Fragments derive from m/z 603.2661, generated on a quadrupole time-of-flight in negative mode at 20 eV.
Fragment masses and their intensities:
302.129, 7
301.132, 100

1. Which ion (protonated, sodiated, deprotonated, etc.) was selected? [2M-H]-
2. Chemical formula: C15H18N4O3
3. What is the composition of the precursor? C30H35N8O6-
